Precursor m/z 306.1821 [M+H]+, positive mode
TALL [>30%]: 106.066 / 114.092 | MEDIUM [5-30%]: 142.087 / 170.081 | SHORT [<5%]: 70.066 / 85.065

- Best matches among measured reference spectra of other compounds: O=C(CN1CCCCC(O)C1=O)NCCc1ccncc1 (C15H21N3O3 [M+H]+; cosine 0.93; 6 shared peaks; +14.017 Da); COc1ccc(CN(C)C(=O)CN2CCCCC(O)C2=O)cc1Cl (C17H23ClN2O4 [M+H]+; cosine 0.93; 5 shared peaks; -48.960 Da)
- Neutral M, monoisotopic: 305.1739
- Which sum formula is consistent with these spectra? C16H23N3O3
- functional_groups: amide; lactam; alcohol; pyridine
- Molecular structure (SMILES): O=C(CN1CCCCC(O)C1=O)N(C)CCc1ccncc1
- Which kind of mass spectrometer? Bruker timsTOF Pro 2
- Which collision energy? 40 eV
- Collision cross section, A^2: 164.2
